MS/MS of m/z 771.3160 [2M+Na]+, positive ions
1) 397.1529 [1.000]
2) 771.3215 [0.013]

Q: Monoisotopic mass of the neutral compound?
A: 374.1630
Q: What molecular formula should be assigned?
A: C23H22N2O3
Q: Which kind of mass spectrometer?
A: Bruker timsTOF Pro 2
Q: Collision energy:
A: 20/40/60 eV combined
Q: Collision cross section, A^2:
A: 282.6
